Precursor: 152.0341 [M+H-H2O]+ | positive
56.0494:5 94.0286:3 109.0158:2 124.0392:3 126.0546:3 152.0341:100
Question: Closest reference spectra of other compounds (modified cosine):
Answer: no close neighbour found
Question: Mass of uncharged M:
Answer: 169.0375
Question: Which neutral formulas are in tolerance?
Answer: C5H9F2NOS (+0.6 ppm), C7H7NO4 (-0.7 ppm)
Question: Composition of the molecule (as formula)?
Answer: C7H7NO4
Question: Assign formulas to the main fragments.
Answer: 124.0392 C6H6NO2+
Question: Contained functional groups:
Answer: carboxylic acid, methoxy, pyridine
Question: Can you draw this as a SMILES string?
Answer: COc1cc[nH]c(=O)c1C(=O)O
Question: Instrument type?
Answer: Orbitrap ID-X
Question: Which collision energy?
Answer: 20% (normalized)
